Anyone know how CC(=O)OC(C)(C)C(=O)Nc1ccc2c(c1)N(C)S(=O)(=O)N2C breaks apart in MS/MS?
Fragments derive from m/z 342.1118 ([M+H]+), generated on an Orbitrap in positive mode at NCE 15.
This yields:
{"mz": [43.0178, 59.0490, 129.0543, 175.0864, 218.1288, 254.0946, 282.0907], "intensity": [4, 17, 19, 5, 3, 3, 100], "ann": ["C2H3O+", "C3H7O+", "C6H9O3+", "C10H11N2O+", "C12H16N3O+", "C11H16N3O2S+", "C12H16N3O3S+"]}
